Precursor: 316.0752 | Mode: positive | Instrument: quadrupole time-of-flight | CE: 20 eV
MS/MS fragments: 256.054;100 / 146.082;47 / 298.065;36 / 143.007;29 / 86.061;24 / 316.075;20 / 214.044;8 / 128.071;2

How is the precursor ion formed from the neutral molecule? [M+H]+. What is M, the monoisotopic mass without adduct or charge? 315.0674. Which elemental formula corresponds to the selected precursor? C14H16ClFNO4+. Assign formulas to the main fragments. 298.065 C14H14ClFNO3+; 256.054 C12H12ClFNO2+; 146.082 C6H12NO3+. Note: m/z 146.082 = C6H12NO3+. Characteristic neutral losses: H2O (water) to 298.065, C2H4O2 (acetic acid) to 256.054. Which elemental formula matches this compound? C14H15ClFNO4. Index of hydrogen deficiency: 7. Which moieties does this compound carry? carboxylic acid; amide; benzene ring; morpholine; aryl fluoride; aryl chloride. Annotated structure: C1CN(C(=O)Cc2c(F)cccc2Cl)C(CC(=O)O)CO1.
